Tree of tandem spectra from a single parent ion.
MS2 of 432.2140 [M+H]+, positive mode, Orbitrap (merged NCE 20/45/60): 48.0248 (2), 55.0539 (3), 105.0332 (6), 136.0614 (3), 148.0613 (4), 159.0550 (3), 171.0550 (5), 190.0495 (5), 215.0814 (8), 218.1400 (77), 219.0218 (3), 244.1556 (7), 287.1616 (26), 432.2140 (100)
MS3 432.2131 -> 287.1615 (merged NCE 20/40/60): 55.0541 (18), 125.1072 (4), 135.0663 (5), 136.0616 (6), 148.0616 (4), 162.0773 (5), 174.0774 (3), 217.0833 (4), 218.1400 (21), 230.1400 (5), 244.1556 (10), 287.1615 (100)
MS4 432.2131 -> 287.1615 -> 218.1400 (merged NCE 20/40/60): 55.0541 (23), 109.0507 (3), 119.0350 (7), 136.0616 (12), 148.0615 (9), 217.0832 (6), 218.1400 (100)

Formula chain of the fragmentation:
C23H26N7O2+ -(C9H7NO)-> C14H19N6O+ -(C3H3NO)-> C11H16N5+
formula	C23H25N7O2
smiles	O=C(NCCn1ncc2c(N3CCCCCC3)ncnc21)c1cc(-c2ccccc2)on1
